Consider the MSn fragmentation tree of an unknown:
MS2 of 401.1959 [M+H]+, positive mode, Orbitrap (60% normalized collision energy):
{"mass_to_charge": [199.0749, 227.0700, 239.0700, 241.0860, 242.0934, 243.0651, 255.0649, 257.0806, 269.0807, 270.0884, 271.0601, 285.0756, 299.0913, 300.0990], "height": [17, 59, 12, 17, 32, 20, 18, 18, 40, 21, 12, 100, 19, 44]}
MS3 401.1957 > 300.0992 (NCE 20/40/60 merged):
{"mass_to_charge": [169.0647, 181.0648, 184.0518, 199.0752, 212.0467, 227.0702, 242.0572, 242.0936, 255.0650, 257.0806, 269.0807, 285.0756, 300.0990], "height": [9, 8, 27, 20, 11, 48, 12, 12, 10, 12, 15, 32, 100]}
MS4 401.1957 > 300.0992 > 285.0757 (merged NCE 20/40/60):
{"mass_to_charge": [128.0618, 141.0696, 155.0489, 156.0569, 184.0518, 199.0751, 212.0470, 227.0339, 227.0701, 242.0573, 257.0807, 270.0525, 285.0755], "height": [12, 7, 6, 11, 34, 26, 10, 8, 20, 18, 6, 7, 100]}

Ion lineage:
C23H29O6+ -(C6H13O)-> C17H16O5+ -(CH3)-> C16H13O5+
Question: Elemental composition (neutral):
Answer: C23H28O6
Question: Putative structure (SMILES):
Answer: COc1cc2c(c(OC)c1OC)-c1c(cc3c(c1OC)OCO3)CC(C)C(C)C2
Question: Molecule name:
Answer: Schisandrin B
Question: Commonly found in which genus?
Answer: Schisandra
